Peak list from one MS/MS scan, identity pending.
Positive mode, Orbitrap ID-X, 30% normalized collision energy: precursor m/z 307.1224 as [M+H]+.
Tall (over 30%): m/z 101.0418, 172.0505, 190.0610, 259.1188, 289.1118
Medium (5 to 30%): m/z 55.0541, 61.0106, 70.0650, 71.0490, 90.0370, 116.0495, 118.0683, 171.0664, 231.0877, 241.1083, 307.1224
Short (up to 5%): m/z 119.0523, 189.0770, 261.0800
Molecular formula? C14H18N4O2S. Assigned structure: c1c(-c2ccccn2)n[nH]c1C(=O)NC(CO)CCSC.
